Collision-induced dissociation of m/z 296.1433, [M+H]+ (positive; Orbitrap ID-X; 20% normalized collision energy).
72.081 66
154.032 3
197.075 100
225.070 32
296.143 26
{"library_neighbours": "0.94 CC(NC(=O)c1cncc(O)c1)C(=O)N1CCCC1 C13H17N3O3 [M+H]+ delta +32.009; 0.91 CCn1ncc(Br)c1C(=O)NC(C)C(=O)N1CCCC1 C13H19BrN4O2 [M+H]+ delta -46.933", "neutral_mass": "295.1354", "candidate_formulas": "C14H21N3O2S (+2.0 ppm), C11H19F6NO (-3.6 ppm), C12H26NO3PS (-3.7 ppm); 13 CHNOPSFCl formulas within 5 ppm", "formula": "C14H21N3O2S", "precursor_ion": "C14H22N3O2S+", "neutral_losses": "C4H9N (pyrrolidine) to 225.070", "smiles": "CC(NC(=O)c1cnc(C(C)C)s1)C(=O)N1CCCC1"}
